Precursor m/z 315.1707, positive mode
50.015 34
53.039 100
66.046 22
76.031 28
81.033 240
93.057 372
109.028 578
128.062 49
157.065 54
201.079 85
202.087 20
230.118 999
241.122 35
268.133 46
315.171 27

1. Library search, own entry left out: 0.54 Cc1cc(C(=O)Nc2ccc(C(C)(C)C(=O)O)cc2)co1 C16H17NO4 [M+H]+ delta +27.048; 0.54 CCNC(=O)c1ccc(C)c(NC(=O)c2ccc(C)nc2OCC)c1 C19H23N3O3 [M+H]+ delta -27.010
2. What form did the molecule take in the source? [M+H]+
3. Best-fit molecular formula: C18H22N2O3
4. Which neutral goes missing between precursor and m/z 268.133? CH5NO
5. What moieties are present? amide, primary amine, benzene ring
6. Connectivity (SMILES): CCOc1ccc(Oc2ccc(NC(=O)C(C)CN)cc2)cc1
7. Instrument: Orbitrap ID-X, MSn scans merged into one pseudo-MS2
8. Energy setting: stepped or merged NCE 20/30/40/60
